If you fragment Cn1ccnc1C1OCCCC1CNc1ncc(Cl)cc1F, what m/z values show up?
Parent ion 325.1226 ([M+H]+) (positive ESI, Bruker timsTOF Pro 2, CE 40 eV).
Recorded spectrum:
95.061 (3), 107.061 (2), 121.077 (5), 122.085 (7), 149.108 (17), 159.013 (35), 167.119 (100), 179.119 (7)
